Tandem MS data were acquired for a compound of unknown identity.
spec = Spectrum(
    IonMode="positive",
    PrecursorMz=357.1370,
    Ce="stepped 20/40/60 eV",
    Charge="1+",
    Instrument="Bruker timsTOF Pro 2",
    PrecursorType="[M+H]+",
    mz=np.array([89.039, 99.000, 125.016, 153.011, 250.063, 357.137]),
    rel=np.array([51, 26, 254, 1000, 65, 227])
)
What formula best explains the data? C20H21ClN2O2. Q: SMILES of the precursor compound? Cc1ccc(C(=O)N2CCC(C(=O)N(C)c3ccccc3)C2)c(Cl)c1.
